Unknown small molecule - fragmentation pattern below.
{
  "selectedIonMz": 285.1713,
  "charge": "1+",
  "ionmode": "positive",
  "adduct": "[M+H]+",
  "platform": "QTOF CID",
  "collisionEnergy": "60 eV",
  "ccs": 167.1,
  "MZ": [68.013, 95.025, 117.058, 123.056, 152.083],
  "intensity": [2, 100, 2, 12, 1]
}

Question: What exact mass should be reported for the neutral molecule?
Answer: 284.1637
Question: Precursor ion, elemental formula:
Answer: C16H21N4O+
Question: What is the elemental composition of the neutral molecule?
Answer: C16H20N4O
Question: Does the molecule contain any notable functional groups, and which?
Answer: amide; tertiary amine; benzene ring; pyrazole
Question: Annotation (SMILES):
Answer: CCn1cc(C(=O)N2CCN(C)Cc3ccccc32)cn1
